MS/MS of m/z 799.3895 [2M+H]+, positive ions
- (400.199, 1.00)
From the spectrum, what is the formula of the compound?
C20H25N5O4
Which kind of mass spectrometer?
Bruker timsTOF Pro 2
Energy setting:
20 eV
Collision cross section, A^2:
280.6
